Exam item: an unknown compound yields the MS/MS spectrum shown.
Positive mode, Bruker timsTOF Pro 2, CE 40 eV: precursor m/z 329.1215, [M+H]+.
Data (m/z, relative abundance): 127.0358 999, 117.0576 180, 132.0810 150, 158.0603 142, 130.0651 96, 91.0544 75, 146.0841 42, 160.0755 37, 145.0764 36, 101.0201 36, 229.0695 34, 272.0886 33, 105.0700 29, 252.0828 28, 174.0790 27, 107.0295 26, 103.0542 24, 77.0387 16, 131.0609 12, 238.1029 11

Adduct [M+H]+ -> M = 329.1215 - 1.0073 = 328.1142 Da
Mass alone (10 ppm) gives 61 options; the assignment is C17H14F2N4O, error +2.0 ppm, RDBE 12.
Interpretation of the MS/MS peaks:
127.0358 C7H5F2+, loss of C10H10N4O
91.0544 C7H7+, loss of C10H8F2N4O; benzyl/tropylium
Note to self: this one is Cc1cccc(-n2cc(C(=O)NCc3cc(F)ccc3F)nn2)c1, C17H14F2N4O.
